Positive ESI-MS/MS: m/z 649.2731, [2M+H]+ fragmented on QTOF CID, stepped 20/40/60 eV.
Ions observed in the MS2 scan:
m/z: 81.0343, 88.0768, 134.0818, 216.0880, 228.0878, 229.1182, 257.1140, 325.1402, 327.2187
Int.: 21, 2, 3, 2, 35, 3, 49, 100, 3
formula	C15H20N2O6
smiles	COCCN(CC(=O)O)C(=O)C1CC(=O)N(Cc2ccco2)C1
